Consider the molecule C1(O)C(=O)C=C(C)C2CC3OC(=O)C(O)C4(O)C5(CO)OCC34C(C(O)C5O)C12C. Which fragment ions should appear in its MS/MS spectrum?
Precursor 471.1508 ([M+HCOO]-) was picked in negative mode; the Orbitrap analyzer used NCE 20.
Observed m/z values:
287.1281=2%
359.1123=3%
377.1230=10%
389.1232=9%
407.1339=100%
425.1445=4%
